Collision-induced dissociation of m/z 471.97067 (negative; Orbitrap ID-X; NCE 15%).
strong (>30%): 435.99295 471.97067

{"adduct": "[M+Cl]-", "formula": "C15H15BrF3N3O2S", "smiles": "O=S(=O)(Cc1ccc(C(F)(F)F)cc1)N1CC(Cn2cc(Br)cn2)C1"}
